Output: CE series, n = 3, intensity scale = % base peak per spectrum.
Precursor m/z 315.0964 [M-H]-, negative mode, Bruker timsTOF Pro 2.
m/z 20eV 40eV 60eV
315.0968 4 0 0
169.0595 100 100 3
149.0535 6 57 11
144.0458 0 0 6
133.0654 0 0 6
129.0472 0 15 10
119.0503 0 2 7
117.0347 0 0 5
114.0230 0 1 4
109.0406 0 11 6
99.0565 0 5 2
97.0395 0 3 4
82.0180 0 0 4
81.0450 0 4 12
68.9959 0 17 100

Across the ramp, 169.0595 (C5H8F3N2O-) is the base peak at the low end and 68.9959 (CF3-) at the high end.
Product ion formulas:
169.0595 C5H8F3N2O-; 149.0535 C5H7F2N2O-; 129.0472 C5H6FN2O-; 109.0406 C5H5N2O-; 81.0450 C4H5N2-; 68.9959 CF3-
Identify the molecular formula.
C14H15F3N2O3
Propose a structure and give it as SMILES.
CN(CC(=O)NCC(F)(F)F)C(=O)C1COc2ccccc21
Name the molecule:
2-[1-(2,3-dihydro-1-benzofuran-3-yl)-N-methylformamido]-N-(2,2,2-trifluoroethyl)acetamide
